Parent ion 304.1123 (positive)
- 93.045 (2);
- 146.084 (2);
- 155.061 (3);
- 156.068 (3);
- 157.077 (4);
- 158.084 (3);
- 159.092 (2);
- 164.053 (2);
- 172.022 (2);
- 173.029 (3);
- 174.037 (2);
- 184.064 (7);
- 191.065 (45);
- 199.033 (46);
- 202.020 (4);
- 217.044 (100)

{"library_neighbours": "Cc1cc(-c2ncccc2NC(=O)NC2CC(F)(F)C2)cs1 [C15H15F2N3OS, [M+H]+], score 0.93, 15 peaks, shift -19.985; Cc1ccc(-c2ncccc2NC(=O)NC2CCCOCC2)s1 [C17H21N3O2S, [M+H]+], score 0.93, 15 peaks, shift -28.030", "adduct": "[M+H]+", "formula": "C15H17N3O2S", "precursor_ion": "C15H18N3O2S+", "fragments": "217.044 C11H9N2OS+; 202.020 C10H6N2OS+; 199.033 C11H7N2S+; 191.065 C10H11N2S+", "rdbe": "9", "smiles": "n1cccc(NC(=O)NC2(CO)CC2)c1-c1ccc(C)s1", "name": "3-[1-(hydroxymethyl)cyclopropyl]-1-[2-(5-methylthiophen-2-yl)pyridin-3-yl]urea", "instrument": "Bruker timsTOF Pro 2", "collision_energy": "40 eV", "ccs": "167.9"}
